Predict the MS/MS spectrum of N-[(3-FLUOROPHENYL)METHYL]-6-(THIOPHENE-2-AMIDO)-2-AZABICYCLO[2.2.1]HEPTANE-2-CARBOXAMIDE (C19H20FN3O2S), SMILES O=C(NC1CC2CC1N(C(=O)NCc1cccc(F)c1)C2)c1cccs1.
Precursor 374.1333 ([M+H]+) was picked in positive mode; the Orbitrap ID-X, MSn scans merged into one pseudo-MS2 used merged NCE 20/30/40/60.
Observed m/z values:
110.990	100 "C5H3OS+"
249.069	69 "C12H13N2O2S+"
96.081	56 "C6H10N+"
374.133	38 "C19H21FN3O2S+"
128.016	27 "C5H6NOS+"
79.054	23 "C6H7+"
247.124	18 "C14H16FN2O+"
67.054	11 "C5H7+"
82.995	7 "C4H3S+"
94.065	7 "C6H8N+"
85.010	7 "C4H5S+"
109.045	6 "C7H6F+"
77.038	4 "C6H5+"
68.049	4 "C4H6N+"
44.013	4 "CH2NO+"
223.090	3 "C11H15N2OS+"
